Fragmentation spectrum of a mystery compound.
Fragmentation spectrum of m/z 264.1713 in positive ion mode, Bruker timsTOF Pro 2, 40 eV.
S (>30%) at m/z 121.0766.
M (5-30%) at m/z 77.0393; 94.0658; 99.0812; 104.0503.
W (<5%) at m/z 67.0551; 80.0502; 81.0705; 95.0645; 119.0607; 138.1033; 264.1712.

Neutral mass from [M+H]+: 264.1713 - 1.0073 = 263.1640 Da.
Tolerance 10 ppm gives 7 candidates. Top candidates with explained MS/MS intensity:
C7H21N9S -0.1 ppm, 19%
C11H22FN3O3 -1.9 ppm, 13%
C14H21N3O2 +2.5 ppm, 98%
C12H26NO3P -3.8 ppm, 15%
C7H18FN9O +8.3 ppm, 30%
best_formula=C14H21N3O2 ppm_error=+2.5 rdbe=6
Identify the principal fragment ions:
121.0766 C7H9N2+, loss of C7H13NO2
104.0503 C7H6N+, loss of C7H16N2O2
99.0812 C6H11O+, loss of C8H11N3O
94.0658 C6H8N+, loss of C8H14N2O2
77.0393 C6H5+, loss of C8H17N3O2
Fragment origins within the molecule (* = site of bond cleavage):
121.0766 *C1CCc2[nH]cnc2C1
99.0812 *C1(C)CCCOC1
What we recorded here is 3-methyl-N-(4,5,6,7-tetrahydro-1H-1,3-benzodiazol-5-yl)oxane-3-carboxamide, with formula C14H21N3O2 and SMILES CC1(C(=O)NC2CCc3[nH]cnc3C2)CCCOC1.
